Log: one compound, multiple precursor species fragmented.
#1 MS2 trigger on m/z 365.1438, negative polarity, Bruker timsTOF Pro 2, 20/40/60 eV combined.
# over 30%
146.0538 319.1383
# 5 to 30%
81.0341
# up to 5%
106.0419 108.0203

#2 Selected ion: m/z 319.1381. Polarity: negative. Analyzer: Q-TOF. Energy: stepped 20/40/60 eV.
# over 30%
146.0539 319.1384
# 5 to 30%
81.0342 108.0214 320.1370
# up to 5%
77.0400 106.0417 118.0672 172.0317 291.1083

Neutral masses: 320.1456 from 365.1438 as [M+HCOO]-; 320.1454 from 319.1381 as [M-H]-.
formula	C16H18F2N4O
fragments	from the [M+HCOO]- precursor, 319.1383 C16H17F2N4O-; 146.0538 C5H6F2N3-; 108.0203 C4H2N3O-; 81.0341 C5H5O-
smiles	O=C(Nc1cnn(CC(F)F)c1)NC1(c2ccccc2)CCC1
